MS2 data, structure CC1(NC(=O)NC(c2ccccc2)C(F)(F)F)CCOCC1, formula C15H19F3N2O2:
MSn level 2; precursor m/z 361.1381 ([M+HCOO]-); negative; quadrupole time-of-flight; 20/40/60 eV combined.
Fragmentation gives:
(102.0349 9%), (134.0413 19%)
(154.0475 10%), (176.0392 6%)
(180.0268 2%), (245.1294 4%)
(295.1261 10%), (315.1325 100%)
CCS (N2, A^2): 178.8
